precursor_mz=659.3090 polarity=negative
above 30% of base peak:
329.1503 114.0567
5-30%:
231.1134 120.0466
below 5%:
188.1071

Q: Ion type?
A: [2M-H]-
Q: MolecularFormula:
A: C18H22N2O4
Q: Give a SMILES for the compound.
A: O=C(NCC1(C(=O)O)CC1)C1CCN(C(=O)c2ccccc2)CC1
Q: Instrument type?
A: Bruker timsTOF Pro 2
Q: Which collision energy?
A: 60 eV
Q: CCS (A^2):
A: 250.9
